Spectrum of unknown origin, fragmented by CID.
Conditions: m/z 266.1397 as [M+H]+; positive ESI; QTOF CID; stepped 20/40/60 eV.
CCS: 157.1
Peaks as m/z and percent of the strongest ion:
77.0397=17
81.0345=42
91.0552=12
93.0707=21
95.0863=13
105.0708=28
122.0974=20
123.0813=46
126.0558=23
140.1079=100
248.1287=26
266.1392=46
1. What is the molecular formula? C14H19NO4
2. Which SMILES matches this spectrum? O=C(Cc1ccoc1)NC1CC(O)C12CCOCC2
